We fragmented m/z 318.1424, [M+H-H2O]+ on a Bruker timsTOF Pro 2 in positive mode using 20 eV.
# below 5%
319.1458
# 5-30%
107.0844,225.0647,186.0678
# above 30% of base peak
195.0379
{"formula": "C17H19F2N3O2", "smiles": "n1c(C(F)F)c(C(=O)NCC2(C3(O)CCC3)CC2)n2ccccc12"}
